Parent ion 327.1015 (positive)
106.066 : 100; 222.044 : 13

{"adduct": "[M+H]+", "neutral_mass": "326.0934", "formula": "C17H15ClN4O", "precursor_ion": "C17H16ClN4O+", "fragments": "222.044 C10H9ClN3O+, 106.066 C7H8N+", "groups": "amide; benzene ring; pyridine; pyrazole; aryl chloride", "smiles": "O=C(Nc1ccn(CCc2ccncc2)n1)c1ccccc1Cl", "instrument": "Bruker timsTOF Pro 2", "collision_energy": "20 eV", "ccs": "170.1"}
